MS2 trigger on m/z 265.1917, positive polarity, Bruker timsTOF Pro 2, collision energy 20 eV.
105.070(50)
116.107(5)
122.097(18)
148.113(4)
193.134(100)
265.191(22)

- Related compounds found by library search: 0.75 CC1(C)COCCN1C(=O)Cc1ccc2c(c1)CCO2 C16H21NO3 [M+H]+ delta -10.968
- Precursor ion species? [M+H]+
- Which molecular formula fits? C15H24N2O2
- Peak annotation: 193.134 C11H17N2O+; 122.097 C8H12N+; 105.070 C8H9+
- Translate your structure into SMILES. O=C(CN(C)C(C)(C)CO)NCc1ccccc1C
- Exam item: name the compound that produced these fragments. 2-[(1-hydroxy-2-methylpropan-2-yl)(methyl)amino]-N-[(2-methylphenyl)methyl]acetamide
